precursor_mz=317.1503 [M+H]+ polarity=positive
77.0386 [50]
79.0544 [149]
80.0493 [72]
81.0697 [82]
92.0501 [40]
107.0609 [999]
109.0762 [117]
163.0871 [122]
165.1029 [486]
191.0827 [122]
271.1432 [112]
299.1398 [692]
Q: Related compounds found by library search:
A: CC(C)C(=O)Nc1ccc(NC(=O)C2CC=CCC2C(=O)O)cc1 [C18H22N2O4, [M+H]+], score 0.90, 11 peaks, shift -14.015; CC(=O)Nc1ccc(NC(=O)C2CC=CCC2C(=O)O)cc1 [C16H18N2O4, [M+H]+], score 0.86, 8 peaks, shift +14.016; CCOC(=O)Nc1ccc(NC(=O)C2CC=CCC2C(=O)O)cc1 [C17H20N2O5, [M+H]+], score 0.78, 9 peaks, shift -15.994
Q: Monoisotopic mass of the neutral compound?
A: 316.1423
Q: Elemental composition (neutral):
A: C17H20N2O4
Q: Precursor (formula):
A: C17H21N2O4+
Q: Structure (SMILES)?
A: CCC(=O)Nc1ccc(NC(=O)C2CC=CCC2C(=O)O)cc1
Q: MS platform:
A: Bruker timsTOF Pro 2
Q: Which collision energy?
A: 20/40/60 eV combined
Q: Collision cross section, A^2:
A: 180.6
